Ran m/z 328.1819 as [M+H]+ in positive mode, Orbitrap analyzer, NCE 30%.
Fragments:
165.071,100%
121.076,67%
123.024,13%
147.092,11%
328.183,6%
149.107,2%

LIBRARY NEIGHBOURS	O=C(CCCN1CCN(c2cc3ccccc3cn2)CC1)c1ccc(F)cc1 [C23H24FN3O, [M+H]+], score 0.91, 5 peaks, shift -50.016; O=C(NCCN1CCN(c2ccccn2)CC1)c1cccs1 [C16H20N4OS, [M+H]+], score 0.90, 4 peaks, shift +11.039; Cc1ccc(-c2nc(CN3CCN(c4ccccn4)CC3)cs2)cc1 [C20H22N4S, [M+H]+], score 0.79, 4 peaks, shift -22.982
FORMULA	C19H22FN3O
FRAGMENTS	165.071 C10H10FO+; 123.024 C7H4FO+; 121.076 C7H9N2+
NAME	Azaperone
SMILES	O=C(CCCN1CCN(c2ccccn2)CC1)c1ccc(F)cc1
